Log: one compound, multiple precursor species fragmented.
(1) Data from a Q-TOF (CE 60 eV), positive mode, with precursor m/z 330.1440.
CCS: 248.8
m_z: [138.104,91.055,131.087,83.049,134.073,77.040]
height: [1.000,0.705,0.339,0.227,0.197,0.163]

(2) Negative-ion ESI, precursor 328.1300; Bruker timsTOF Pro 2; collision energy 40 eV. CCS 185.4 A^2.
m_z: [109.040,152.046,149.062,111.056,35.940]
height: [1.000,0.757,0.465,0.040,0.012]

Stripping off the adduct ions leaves 329.1367 from 330.1440 as [M+H]+; 329.1373 from 328.1300 as [M-H]-.
Formula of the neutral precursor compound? C17H19N3O4. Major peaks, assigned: from the [M+H]+ precursor, 138.104 C7H12N3+; 134.073 C7H8N3+; 131.087 C10H11+; 91.055 C7H7+; 83.049 C5H7O+. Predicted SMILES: CC(NC(=O)c1ccc(=O)n(C)n1)C(Cc1ccccc1)C(=O)O. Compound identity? 2-benzyl-3-[(1-methyl-6-oxo-1,6-dihydropyridazin-3-yl)formamido]butanoic acid.
